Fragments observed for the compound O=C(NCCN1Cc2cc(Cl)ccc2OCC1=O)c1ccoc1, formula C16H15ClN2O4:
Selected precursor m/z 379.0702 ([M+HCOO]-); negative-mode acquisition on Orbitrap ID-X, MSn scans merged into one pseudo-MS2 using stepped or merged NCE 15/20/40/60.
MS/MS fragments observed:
TALL: 44.9977,291.0539 [C14H12ClN2O3-]. MEDIUM: 41.9983 [CNO-],110.0247 [C5H4NO2-],140.0034 [C7H5ClO-],151.0511 [C7H7N2O2-],153.0111 [C8H6ClO-],154.0064 [C7H5ClNO-],168.0220 [C8H7ClNO-],180.0220 [C9H7ClNO-],333.0645 [C16H14ClN2O4-]. SHORT: 126.9956 [C6H4ClO-].
